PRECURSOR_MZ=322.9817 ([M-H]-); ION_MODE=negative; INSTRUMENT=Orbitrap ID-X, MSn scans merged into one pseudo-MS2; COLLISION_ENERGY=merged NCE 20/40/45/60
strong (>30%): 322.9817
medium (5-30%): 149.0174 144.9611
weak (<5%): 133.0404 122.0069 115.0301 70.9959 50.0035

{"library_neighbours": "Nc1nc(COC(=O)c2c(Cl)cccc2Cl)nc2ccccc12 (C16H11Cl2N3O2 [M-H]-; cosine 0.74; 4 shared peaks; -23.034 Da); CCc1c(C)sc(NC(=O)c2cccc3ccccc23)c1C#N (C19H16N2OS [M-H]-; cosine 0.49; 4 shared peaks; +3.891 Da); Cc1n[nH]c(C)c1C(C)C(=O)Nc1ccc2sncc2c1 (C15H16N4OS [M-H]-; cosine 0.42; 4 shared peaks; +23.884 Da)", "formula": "C14H10Cl2N2OS", "smiles": "Cc1sc(NC(=O)c2ccc(Cl)cc2Cl)c(C#N)c1C"}
